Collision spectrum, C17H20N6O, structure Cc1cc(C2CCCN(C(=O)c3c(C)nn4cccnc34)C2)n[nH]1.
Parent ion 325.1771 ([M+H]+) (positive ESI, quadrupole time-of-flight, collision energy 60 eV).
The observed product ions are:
78.0346(9)  79.0301(17)  91.0300(3)  95.0609(3)  105.0454(85)  106.0438(9)  117.0326(8)  132.0565(42)  160.0513(100)
